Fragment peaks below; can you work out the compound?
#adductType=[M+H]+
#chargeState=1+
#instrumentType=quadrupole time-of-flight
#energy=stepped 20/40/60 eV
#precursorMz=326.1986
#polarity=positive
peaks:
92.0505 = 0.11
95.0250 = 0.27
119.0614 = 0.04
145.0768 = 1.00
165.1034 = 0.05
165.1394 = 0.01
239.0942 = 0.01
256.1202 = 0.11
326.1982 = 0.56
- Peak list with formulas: 256.1202 C13H14N5O+, 145.0768 C9H9N2+, 95.0250 C4H3N2O+
- m/z 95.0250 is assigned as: C4H3N2O+
- What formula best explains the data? C18H23N5O
- Degrees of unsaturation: 10
- Inferred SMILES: [nH]1c(C(C)NC(=O)c2ccnn2C(CC)CC)nc2ccccc12
- What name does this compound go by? N-[1-(1H-1,3-benzodiazol-2-yl)ethyl]-1-(pentan-3-yl)-1H-pyrazole-5-carboxamide
